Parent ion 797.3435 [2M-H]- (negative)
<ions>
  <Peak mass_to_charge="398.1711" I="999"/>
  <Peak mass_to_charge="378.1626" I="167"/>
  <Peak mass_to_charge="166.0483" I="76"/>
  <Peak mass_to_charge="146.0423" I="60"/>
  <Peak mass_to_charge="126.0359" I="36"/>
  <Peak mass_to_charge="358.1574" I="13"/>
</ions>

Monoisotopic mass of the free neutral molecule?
399.1770
Formula:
C19H24F3N3O3
Give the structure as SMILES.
COc1ccccc1N1CCC(CNC(=O)C2CCC(C(F)(F)F)NC2=O)C1
Instrument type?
Bruker timsTOF Pro 2
Energy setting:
stepped 20/40/60 eV
Collision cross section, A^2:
262.7
